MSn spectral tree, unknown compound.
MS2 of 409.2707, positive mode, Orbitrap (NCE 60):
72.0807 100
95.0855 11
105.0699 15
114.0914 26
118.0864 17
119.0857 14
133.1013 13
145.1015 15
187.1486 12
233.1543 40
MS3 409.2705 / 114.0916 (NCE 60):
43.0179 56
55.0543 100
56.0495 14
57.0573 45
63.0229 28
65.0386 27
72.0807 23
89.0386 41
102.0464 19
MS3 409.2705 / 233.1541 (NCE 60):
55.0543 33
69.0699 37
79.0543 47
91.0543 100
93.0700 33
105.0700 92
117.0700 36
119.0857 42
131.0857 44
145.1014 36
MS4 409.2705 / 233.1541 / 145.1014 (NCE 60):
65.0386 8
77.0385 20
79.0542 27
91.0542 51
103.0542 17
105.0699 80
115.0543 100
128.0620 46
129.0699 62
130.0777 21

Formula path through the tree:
C22H37N2O5+, minus C16H25NO4 gives C6H12NO+
C22H37N2O5+, minus C7H16N2O3 gives C15H21O2+, minus C4H8O2 gives C11H13+
Precursor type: [M+NH4]+. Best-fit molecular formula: C22H33NO5. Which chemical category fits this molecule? Organoheterocyclic compounds / Naphthofurans. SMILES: CC(=O)NC(C(=O)OC1CCC(C)(C)C2CCC3=C(COC3=O)C12C)C(C)C. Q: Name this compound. Purpuride.
